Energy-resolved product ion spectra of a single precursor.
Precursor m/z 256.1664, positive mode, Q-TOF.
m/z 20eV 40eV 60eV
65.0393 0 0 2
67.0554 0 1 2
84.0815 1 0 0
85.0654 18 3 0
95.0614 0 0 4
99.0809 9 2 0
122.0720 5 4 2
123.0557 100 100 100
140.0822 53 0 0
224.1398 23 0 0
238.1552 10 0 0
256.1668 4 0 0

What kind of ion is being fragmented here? [M+H]+
Which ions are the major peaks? 238.1552 C12H20N3O2+; 224.1398 C11H18N3O2+; 140.0822 C6H10N3O+; 123.0557 C6H7N2O+; 85.0654 C5H9O+
Provide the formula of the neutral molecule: C12H21N3O3
Enter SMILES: COCC(C)(CCO)NC(=O)c1n[nH]c(C)c1C
Assigned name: N-(4-hydroxy-1-methoxy-2-methylbutan-2-yl)-4,5-dimethyl-1H-pyrazole-3-carboxamide
